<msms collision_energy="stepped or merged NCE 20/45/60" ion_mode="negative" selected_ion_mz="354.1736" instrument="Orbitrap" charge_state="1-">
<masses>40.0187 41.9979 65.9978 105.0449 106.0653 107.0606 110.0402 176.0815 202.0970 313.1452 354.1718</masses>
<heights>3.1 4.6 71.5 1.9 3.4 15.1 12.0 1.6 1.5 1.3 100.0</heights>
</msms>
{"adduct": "[M-H]-", "formula": "C19H22FN5O", "diagnostic_ions": "41.9979 = cyanate", "name": "7-[4-(2-fluorophenyl)-1-piperazinyl]-9-oxo-6,8-diazaspiro[4.5]dec-7-ene-10-carbonitrile", "smiles": "N#CC1C(=O)NC(N2CCN(c3ccccc3F)CC2)=NC12CCCC2"}
